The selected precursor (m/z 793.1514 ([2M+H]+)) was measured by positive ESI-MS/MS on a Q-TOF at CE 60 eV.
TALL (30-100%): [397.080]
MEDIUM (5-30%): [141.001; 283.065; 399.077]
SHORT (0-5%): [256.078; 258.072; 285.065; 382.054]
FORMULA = C19H16N4O2S2
FRAGMENTS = 283.065 C14H11N4OS+; 141.001 C6H5O2S+
SMILES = COc1ccsc1C(=O)Nc1nc(-c2ccccc2)c(-c2nccn2C)s1
NAME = 3-methoxy-N-[5-(1-methyl-1H-imidazol-2-yl)-4-phenyl-1,3-thiazol-2-yl]thiophene-2-carboxamide
